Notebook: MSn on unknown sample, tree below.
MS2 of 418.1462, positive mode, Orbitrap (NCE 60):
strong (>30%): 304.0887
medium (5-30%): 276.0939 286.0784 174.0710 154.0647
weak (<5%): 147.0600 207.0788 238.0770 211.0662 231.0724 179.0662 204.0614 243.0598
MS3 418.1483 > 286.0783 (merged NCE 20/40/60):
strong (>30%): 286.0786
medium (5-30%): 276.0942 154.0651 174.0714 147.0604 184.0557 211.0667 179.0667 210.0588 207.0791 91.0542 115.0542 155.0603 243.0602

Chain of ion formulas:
C23H18F2N5O+ -(C8H8N2)-> C15H10F2N3O+
Adduct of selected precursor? [M+H]+. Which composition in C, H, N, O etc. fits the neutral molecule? C23H17F2N5O. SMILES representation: c1cc(C)ccc1-c1cc(C(F)F)n2ncc(C(=O)n3c(C)nc4ccccc43)c2n1.
